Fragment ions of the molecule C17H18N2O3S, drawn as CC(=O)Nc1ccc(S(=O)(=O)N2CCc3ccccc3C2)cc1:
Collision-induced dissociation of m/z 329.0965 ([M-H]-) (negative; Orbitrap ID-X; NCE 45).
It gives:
133.0525;999
149.0473;964
329.0955;225
122.0241;170
197.0143;159
94.0292;77
134.0604;60
136.0396;52
155.0038;47
92.0499;40
134.0240;40
198.0220;35
287.0849;28
106.0292;21
